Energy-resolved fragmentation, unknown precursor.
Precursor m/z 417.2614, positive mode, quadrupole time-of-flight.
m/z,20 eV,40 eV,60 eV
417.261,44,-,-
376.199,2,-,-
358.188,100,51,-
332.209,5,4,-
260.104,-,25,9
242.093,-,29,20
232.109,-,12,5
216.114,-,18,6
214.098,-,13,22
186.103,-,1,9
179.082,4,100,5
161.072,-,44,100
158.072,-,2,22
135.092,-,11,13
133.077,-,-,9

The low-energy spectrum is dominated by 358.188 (C18H24N5O3+), the high-energy spectrum by 161.072 (C9H9N2O+).
{"adduct": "[M+H]+", "formula": "C21H32N6O3", "smiles": "CC(C)(C)c1noc(CCC(=O)NCC2CCn3ncc(C(=O)NC(C)C)c3C2)n1"}
